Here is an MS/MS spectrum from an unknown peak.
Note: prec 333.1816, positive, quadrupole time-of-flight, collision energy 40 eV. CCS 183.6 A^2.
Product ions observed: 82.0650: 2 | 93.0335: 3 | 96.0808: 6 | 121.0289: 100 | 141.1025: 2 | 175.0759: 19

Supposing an [M+H]+ ion, M works out to 333.1816 - 1.0073 = 332.1743 Da.
Of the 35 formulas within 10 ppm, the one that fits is C18H24N2O4 (+2.2 ppm, RDBE 8).
Key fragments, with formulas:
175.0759 C11H11O2+, loss of C7H14N2O2
121.0289 C7H5O2+, loss of C11H20N2O2
96.0808 C6H10N+, loss of C12H15NO4
93.0335 C6H5O+, loss of C12H20N2O3
Fragment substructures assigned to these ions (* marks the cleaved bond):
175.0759 *C(=O)c1ccc(OC2CCC2)cc1
121.0289 *Oc1ccc(C(*)=O)cc1
93.0335 *Oc1ccc(*)cc1
Output: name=2-[1-(4-cyclobutoxybenzoyl)-3-hydroxypiperidin-3-yl]acetamide; formula=C18H24N2O4; smiles=NC(=O)CC1(O)CCCN(C(=O)c2ccc(OC3CCC3)cc2)C1
The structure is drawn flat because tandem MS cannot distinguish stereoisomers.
